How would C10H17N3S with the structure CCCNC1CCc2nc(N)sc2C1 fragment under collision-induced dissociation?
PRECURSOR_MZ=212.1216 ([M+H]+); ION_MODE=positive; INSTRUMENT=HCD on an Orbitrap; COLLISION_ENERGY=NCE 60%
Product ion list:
111.0263	999
153.0484	778
126.0373	521
67.0541	501
94.0650	456
95.0490	270
99.0262	192
151.0328	145
127.0325	97
82.0650	85
44.9793	80
136.0218	57
105.0447	52
109.0106	47
65.0384	46
77.0385	46
78.0463	45
93.0573	39
59.9901	37
43.0290	37
